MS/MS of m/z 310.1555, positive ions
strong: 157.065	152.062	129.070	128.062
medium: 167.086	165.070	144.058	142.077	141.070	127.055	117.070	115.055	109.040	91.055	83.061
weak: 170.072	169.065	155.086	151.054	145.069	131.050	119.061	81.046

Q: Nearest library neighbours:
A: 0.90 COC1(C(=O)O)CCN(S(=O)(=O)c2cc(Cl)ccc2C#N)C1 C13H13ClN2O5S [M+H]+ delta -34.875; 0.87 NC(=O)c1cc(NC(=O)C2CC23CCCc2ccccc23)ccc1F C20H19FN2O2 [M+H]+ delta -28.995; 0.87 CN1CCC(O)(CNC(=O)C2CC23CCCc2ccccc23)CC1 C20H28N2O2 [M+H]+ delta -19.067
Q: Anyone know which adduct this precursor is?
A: [M+H]+
Q: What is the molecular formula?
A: C18H19N3O2
Q: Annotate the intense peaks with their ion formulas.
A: 167.086 C13H11+; 165.070 C13H9+; 157.065 C11H9O+; 152.062 C12H8+; 129.070 C10H9+; 128.062 C10H8+; 127.055 C10H7+; 115.055 C9H7+
Q: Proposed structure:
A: NC(=O)c1cc(NC(=O)C2CC23CCCc2ccccc23)c[nH]1
Q: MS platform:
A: Bruker timsTOF Pro 2
Q: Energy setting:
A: 60 eV
Q: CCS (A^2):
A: 176.0
